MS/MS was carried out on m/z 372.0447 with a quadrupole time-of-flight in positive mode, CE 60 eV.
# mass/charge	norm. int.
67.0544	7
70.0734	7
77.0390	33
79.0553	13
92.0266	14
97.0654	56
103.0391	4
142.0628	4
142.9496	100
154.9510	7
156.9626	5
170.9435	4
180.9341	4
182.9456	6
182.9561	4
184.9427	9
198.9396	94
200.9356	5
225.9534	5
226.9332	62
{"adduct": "[M+H]+", "formula": "C15H18BrNO5", "smiles": "O(C)CC1(NC(=O)c2cc(Br)cc(C(=O)O)c2)CCOCC1", "name": "3-bromo-5-{[4-(methoxymethyl)oxan-4-yl]carbamoyl}benzoic acid"}
